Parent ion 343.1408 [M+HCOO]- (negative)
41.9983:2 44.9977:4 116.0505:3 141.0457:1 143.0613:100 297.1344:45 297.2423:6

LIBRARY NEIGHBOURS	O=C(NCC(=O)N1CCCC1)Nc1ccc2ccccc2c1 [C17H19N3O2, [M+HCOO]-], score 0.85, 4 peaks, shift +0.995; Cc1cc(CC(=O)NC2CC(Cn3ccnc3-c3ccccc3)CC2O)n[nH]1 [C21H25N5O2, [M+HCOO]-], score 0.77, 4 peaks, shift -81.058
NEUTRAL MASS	298.1430
FORMULA	C16H18N4O2
SMILES	O=C(NCC(=O)N1CCCC1)Nc1ccc2cnccc2c1
INSTRUMENT	Orbitrap ID-X, MSn scans merged into one pseudo-MS2
COLLISION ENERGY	merged NCE 15/20/40/60
